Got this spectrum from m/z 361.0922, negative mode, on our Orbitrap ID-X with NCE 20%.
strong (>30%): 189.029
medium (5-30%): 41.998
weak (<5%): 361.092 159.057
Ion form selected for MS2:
[M-H]-
Exact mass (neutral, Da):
362.0991
So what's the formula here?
C17H13F3N4O2
Major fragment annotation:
189.029 C7H4F3N2O-, 159.057 C9H7N2O-, 41.998 CNO-
SMILES:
O=C(NCCc1nnc(-c2ccccc2)o1)c1ccnc(C(F)(F)F)c1
